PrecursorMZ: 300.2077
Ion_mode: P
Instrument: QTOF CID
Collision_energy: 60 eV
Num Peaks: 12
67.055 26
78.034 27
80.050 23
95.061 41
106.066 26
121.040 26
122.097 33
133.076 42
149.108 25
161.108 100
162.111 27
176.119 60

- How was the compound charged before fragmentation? [M+H]+
- What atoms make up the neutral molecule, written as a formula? C18H25N3O
- Which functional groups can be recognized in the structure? amide; pyridine; piperidine
- Identify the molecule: 2,2-dicyclopropyl-N-[5-(piperidin-1-yl)pyridin-2-yl]acetamide
- Translate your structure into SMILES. O=C(Nc1ccc(N2CCCCC2)cn1)C(C1CC1)C1CC1
